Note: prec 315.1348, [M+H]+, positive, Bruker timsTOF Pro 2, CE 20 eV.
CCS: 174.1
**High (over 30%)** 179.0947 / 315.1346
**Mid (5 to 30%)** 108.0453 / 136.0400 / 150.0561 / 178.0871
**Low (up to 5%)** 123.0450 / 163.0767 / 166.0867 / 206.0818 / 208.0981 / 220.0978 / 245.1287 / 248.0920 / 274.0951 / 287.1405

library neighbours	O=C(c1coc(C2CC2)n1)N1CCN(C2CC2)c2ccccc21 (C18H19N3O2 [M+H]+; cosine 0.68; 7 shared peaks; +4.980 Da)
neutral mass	314.1267
formula	C17H18N2O4
fragments	179.0947 C10H13NO2+; 178.0871 C10H12NO2+; 150.0561 C8H8NO2+; 136.0400 C7H6NO2+; 123.0450 C7H7O2+; 108.0453 C6H6NO+
groups	amide, methoxy, benzene ring
name	4-(3-cyclopropyl-1,2-oxazole-5-carbonyl)-6-methoxy-2-methyl-3,4-dihydro-2H-1,4-benzoxazine
smiles	COc1ccc2c(c1)N(C(=O)c1cc(C3CC3)no1)CC(C)O2
